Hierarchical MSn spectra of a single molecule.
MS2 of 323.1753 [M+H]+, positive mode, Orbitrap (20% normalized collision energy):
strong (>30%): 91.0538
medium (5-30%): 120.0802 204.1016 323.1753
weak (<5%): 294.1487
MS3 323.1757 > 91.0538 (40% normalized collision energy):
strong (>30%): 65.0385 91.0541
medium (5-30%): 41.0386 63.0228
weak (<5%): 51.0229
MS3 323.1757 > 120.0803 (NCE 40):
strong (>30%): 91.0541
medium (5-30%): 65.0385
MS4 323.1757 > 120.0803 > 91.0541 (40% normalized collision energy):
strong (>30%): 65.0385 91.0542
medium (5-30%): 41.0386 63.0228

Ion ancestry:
C20H23N2O2+ -(C13H16N2O2)-> C7H7+
C20H23N2O2+ -(C12H13NO2)-> C8H10N+ -(CH3N)-> C7H7+
Q: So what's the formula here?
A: C20H22N2O2
Q: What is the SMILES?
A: Cc1cccc(C)c1NC(=O)C1CC(=O)N(Cc2ccccc2)C1
